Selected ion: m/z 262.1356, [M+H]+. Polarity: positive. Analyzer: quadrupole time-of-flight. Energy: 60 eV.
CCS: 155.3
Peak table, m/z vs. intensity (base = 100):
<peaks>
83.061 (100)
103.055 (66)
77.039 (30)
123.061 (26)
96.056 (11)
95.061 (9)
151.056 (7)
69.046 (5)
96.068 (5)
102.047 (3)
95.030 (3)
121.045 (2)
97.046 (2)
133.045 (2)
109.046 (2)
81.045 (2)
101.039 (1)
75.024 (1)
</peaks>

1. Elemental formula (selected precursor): C14H17FN3O+
2. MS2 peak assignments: 151.056 C9H8FO+; 123.061 C8H8F+; 103.055 C8H7+; 96.068 C5H8N2+; 95.061 C5H7N2+; 83.061 C4H7N2+; 69.046 C3H5N2+
3. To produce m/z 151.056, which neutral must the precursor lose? C5H9N3
4. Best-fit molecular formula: C14H16FN3O
5. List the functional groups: secondary amine, benzene ring, imidazole, aryl fluoride
6. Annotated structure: Cn1cncc1CNC1CCOc2ccc(F)cc21
